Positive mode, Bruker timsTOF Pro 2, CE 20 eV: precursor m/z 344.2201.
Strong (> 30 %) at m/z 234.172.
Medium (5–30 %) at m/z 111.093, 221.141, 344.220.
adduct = [M+H]+
candidate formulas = C17H25N7O (+2.2 ppm), C11H27F2N7O3 (-4.4 ppm), C19H31F2NS (-5.0 ppm), C12H25F4N7 (+6.0 ppm), C18H30FNO4 (-8.9 ppm); 23 CHNOPSFCl formulas within 10 ppm
formula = C17H25N7O
fragments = 234.172 C12H20N5+; 221.141 C11H17N4O+; 111.093 C6H11N2+
smiles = Cc1nnc(CN2CCN(C)C(c3nc(C4CC4)no3)C2)n1C1CC1
